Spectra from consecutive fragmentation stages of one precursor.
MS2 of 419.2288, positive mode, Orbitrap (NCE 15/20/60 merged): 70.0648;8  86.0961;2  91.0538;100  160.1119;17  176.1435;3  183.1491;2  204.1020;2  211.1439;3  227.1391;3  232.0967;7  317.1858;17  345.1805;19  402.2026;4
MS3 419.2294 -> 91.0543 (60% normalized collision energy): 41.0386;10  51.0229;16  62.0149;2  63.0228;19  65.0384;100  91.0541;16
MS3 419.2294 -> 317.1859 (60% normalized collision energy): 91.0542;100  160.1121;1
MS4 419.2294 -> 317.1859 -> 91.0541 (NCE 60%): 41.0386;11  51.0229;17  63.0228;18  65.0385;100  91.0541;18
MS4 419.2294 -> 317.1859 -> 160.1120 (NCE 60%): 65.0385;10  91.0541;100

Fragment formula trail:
C21H31N4O5+ -(C14H24N4O5)-> C7H7+
C21H31N4O5+ -(C3H6N2O2)-> C18H25N2O3+ -(C11H18N2O3)-> C7H7+
C21H31N4O5+ -(C3H6N2O2)-> C18H25N2O3+ -(C7H11NO3)-> C11H14N+
{"adduct": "[M+H]+", "formula": "C21H30N4O5", "smiles": "CC(C)CC(NC(=O)C1CCCN1C(=O)OCc1ccccc1)C(=O)NCC(N)=O", "name": "Z-Pro-leu-gly-NH2"}
